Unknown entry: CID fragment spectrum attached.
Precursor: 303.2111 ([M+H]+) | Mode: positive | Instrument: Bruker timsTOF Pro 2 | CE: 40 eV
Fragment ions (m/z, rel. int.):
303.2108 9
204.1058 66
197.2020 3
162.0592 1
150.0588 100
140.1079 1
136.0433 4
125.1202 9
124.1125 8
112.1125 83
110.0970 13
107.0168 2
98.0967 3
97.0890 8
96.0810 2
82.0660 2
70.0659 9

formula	C15H30N2O2S
smiles	C1CC(C)CCN1CC1CCCN(CCS(C)(=O)=O)C1
